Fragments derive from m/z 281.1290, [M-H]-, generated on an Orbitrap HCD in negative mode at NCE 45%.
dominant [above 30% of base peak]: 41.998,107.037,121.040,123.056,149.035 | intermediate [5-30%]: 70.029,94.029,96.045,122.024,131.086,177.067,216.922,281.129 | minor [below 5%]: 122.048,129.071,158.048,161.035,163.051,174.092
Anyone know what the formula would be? C17H18N2O2. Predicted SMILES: CC1(c2ccccc2)CC1C(=O)NCc1cncc(O)c1.
